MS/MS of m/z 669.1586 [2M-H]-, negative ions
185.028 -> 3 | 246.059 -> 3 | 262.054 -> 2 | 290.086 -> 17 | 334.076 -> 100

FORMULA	C16H17NO5S
SMILES	CCOc1ccc(S(=O)(=O)Nc2ccc(C)cc2)cc1C(=O)O
INSTRUMENT	Bruker timsTOF Pro 2
COLLISION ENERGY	20 eV
CCS	242.3
